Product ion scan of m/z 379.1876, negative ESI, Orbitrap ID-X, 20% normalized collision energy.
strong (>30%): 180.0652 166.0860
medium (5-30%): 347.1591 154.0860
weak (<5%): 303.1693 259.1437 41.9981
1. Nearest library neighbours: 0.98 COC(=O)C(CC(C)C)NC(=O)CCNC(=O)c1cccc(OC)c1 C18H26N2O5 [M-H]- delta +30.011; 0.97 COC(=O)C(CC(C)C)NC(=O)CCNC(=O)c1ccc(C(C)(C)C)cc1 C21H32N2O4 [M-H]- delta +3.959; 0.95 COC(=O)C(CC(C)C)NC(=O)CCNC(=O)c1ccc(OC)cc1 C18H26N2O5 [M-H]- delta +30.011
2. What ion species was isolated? [M-H]-
3. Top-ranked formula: C19H28N2O6
4. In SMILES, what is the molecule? COC(=O)C(CC(C)C)NC(=O)CCNC(=O)c1ccc(OC)c(OC)c1
5. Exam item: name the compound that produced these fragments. methyl N-)(3,4-dimethoxyphenyl)carbonyl(-beta-alanylleucinate
